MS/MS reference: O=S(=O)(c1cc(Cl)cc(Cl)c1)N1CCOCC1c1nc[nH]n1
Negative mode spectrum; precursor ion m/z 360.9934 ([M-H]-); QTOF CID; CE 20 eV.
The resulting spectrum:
110.0359 : 17 "C4H4N3O-"
267.0210 : 8
297.0316 : 100
